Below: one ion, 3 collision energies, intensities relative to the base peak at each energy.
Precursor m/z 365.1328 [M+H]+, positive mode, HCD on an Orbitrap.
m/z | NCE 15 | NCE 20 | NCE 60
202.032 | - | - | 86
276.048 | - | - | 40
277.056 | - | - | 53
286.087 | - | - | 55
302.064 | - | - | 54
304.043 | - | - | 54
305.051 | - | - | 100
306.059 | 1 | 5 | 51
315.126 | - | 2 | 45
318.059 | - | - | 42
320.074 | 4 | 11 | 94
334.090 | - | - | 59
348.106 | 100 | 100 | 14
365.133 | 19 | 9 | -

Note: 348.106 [C21H18NO2S+] is the top peak at low CE, replaced by 305.051 [C18H11NO2S+] once the energy is high.
Question: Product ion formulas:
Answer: 348.106 C21H18NO2S+, 334.090 C20H16NO2S+, 320.074 C19H14NO2S+, 318.059 C19H12NO2S+, 306.059 C18H12NO2S+, 305.051 C18H11NO2S+, 304.043 C18H10NO2S+, 302.064 C19H12NOS+
Question: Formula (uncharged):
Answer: C21H20N2O2S
Question: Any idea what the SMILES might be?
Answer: c12sccc1c1c(-c3ccc(C(C)CN)cc3)c(O)cc(C)c1[nH]c2=O
